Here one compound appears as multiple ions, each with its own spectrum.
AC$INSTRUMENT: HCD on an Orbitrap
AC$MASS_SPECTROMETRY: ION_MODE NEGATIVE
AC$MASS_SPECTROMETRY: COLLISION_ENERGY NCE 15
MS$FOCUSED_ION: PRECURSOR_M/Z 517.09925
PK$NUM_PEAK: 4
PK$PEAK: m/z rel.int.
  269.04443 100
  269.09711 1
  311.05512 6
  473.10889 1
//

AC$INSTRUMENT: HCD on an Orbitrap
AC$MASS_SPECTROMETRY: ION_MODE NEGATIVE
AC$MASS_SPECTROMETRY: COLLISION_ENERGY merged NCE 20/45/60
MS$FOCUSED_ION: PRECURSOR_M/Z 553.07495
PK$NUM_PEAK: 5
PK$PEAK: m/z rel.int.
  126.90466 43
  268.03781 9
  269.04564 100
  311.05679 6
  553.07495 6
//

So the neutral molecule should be 518.1065 from 517.09925 as [M-H]-, 518.1055 from 553.07495 as [M+Cl]-.
1. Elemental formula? C24H22O13
2. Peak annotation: from the [M+Cl]- precursor, 311.05679 C17H11O6-; 269.04564 C15H9O5-; 268.03781 C15H8O5-
3. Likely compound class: Phenylpropanoids and polyketides / Flavonoids
4. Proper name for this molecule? 6''-Malonylcosmosiin
5. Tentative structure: O=C(O)CC(=O)OCC1OC(Oc2cc(O)c3c(=O)cc(-c4ccc(O)cc4)oc3c2)C(O)C(O)C1O
6. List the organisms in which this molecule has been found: Chrysanthemum x morifolium
